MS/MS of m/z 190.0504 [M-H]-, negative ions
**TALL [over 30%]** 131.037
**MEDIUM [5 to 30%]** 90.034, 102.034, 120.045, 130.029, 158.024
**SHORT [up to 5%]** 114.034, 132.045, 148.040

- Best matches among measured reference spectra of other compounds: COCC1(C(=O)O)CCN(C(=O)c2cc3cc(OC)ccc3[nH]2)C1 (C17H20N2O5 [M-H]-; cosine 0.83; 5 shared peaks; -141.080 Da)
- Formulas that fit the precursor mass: C5H10ClN5O (+1.5 ppm), C10H9NO3 (-3.0 ppm), C5H9F4NO2 (+3.8 ppm); 4 CHNOPSFCl formulas within 5 ppm
- Composition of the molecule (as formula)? C10H9NO3
- Biosynthetic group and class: Alkaloids > Tryptophan alkaloids
- Can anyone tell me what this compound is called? Methyl 5-hydroxy-1H-indole-3-carboxylate
- SMILES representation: COC(=O)c1c[nH]c2ccc(O)cc12
- Which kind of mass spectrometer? Orbitrap ID-X
- Collision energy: 60% (normalized)
